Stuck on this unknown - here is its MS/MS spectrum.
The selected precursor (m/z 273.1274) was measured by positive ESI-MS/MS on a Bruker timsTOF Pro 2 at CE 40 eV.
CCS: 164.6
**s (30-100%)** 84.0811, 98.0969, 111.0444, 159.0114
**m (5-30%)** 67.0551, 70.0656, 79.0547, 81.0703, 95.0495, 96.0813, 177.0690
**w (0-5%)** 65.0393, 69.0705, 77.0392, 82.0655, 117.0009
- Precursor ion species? [M+H]+
- Which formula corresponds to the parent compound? C12H20N2O3S
- Best-matching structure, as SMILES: Cc1cc(S(=O)(=O)NCC2CCCCN2)c(C)o1
